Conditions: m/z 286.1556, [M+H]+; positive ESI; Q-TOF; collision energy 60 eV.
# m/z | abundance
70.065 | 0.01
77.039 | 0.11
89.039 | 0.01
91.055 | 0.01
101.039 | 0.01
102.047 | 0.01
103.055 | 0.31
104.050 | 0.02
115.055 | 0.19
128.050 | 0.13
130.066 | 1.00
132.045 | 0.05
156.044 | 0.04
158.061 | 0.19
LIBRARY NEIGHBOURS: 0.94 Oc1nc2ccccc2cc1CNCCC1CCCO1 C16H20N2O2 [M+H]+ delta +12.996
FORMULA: C16H19N3O2
FRAGMENTS: 158.061 C10H8NO+; 130.066 C9H8N+; 128.050 C9H6N+
DIAGNOSTIC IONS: 77.039 = phenyl
SMILES: c1c(CN2CCCC2C(=O)NC)c(=O)[nH]c2ccccc12
